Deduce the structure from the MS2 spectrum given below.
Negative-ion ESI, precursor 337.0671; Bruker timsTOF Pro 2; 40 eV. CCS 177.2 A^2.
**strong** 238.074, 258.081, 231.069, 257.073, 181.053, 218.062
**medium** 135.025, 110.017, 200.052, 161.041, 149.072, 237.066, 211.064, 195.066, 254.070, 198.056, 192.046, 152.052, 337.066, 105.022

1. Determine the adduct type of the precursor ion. [M-H]-
2. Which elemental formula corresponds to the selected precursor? C15H14FN2O4S-
3. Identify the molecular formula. C15H15FN2O4S
4. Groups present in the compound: amide; methoxy; aniline nitrogen; sulfonamide; benzene ring; aryl fluoride
5. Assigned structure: CNC(=O)c1cccc(NS(=O)(=O)c2ccc(OC)cc2F)c1
6. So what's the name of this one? 3-(2-fluoro-4-methoxybenzenesulfonamido)-N-methylbenzamide
